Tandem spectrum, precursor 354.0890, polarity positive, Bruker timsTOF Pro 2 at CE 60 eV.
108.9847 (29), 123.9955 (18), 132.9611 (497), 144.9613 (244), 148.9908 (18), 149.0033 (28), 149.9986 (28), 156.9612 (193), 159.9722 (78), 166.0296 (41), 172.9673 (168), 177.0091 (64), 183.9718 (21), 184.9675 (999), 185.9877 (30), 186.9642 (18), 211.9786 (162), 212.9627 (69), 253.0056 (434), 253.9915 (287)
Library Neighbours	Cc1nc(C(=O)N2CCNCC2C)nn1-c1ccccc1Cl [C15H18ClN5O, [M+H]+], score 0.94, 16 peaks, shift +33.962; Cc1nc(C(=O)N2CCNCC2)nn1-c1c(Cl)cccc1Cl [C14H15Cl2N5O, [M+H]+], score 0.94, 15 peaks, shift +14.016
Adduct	[M+H]+
Formula	C15H17Cl2N5O
Precursor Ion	C15H18Cl2N5O+
Fragments	253.9915 C10H6Cl2N3O+; 253.0056 C10H7Cl2N4+; 144.9613 C6H3Cl2+
Groups	amide, secondary amine, benzene ring, piperazine, aryl chloride
Smiles	c1(C(=O)N2CCNCC2C)nc(C)n(-c2c(Cl)cccc2Cl)n1
